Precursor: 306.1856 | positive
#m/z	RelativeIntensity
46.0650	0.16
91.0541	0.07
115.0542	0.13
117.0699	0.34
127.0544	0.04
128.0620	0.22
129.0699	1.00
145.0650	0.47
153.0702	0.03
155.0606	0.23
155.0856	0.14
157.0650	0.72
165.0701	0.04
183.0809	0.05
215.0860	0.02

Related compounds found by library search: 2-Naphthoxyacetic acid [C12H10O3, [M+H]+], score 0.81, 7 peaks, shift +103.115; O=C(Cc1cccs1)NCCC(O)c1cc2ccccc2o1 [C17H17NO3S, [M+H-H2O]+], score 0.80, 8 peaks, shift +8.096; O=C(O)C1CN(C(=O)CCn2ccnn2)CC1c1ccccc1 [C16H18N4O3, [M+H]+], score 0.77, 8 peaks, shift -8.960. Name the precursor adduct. [M+H]+. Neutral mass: 305.1780. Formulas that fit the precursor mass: C21H23NO (+1.2 ppm), C8H22F3N7O2 (-1.3 ppm), C13H24F5NO (+1.7 ppm), C18H24FNO2 (-2.6 ppm), C11H24FN7S (-4.8 ppm); 8 CHNOPSFCl formulas within 5 ppm. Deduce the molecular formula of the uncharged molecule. C21H23NO. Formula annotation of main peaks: 157.0650 C11H9O+; 145.0650 C10H9O+; 129.0699 C10H9+. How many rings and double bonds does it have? 11. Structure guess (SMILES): CN(C)C(CCOc1cccc2ccccc12)c1ccccc1. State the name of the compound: Dapoxetine. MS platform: Orbitrap ID-X. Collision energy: NCE 60.
